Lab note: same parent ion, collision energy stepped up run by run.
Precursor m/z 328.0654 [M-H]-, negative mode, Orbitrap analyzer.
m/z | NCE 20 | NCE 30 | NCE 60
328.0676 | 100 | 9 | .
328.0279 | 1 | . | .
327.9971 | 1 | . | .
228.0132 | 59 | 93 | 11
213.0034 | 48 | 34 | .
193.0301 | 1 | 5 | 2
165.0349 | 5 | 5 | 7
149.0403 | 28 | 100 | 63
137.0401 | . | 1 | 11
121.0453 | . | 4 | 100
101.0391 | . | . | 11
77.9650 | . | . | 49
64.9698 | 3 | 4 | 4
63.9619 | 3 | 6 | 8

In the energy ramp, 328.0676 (C14H15FNO5S-) starts as the base peak and 121.0453 (C8H6F-) ends as it.
- Annotated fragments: 228.0132 C9H7FNO3S-, 213.0034 C9H6FO3S-, 149.0403 C9H6FO-, 121.0453 C8H6F-, 101.0391 C8H5-, 77.9650 NO2S-
- Formula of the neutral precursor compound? C14H16FNO5S
- Compound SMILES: o1c(S(=O)(=O)NC(C(=O)O)C(C)C)c(C)c2cc(F)ccc12
